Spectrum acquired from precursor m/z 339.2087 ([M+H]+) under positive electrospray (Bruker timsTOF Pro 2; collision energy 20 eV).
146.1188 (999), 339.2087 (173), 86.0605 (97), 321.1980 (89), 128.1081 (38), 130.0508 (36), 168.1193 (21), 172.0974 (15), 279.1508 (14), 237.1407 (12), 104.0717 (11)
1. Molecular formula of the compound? C18H27FN2O3
2. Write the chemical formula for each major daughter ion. 321.1980 C18H26FN2O2+, 146.1188 C7H16NO2+, 128.1081 C7H14NO+, 86.0605 C4H8NO+
3. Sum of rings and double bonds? 6
4. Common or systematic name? N-[2-(3-fluorophenyl)-2-methylpropyl]-3-(2-hydroxypropyl)morpholine-4-carboxamide
5. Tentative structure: CC(O)CC1COCCN1C(=O)NCC(C)(C)c1cccc(F)c1
